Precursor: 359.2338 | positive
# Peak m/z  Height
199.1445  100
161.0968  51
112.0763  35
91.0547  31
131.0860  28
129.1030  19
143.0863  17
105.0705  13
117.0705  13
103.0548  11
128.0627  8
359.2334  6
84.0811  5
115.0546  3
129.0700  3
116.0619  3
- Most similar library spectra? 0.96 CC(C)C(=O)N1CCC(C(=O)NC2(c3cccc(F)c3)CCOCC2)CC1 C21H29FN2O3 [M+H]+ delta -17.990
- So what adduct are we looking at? [M+H]+
- From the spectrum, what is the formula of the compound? C21H30N2O3
- Can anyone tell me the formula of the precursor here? C21H31N2O3+
- Fragmentation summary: 199.1445 C10H19N2O2+, 161.0968 C11H13O+, 112.0763 C6H10NO+
- Key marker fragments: 84.0811 = tetrahydropyridinium (piperidine type)
- Structure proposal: CC(C)C(=O)N1CCC(C(=O)NC2(c3ccccc3)CCOCC2)CC1
- MS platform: Bruker timsTOF Pro 2
- Collision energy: 20/40/60 eV combined
- Collision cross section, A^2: 183.3
